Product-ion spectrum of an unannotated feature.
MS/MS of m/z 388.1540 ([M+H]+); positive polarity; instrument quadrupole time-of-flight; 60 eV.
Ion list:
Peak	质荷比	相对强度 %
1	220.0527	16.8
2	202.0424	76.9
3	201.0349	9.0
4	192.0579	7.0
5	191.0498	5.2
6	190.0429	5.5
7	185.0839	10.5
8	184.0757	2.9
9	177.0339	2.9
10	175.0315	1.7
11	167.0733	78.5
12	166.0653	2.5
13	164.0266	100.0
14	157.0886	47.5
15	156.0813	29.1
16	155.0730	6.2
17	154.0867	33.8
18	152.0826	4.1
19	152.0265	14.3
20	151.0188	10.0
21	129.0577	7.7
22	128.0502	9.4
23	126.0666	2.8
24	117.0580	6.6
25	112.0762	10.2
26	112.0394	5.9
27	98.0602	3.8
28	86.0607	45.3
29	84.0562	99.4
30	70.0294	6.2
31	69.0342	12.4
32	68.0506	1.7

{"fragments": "167.0733 C12H9N+; 164.0266 C9H7ClN+; 84.0562 C3H6N3+", "formula": "C19H22ClN5O2", "rdbe": "11", "groups": "amide, benzene ring, indole, morpholine, aryl chloride", "smiles": "Cn1ncnc1C1COCCN1C(=O)CCCn1ccc2cc(Cl)ccc21"}
